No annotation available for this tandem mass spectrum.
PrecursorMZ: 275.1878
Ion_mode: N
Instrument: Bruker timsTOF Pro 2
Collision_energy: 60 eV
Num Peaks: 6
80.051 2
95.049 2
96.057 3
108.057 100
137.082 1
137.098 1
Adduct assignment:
[M-H]-
Uncharged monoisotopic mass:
276.1950
Fragment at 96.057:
C4H6N3-
Which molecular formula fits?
C15H24N4O
Give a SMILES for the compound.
Cc1nc(C2CN(C(=O)CC3CCCCC3C)C2)n[nH]1
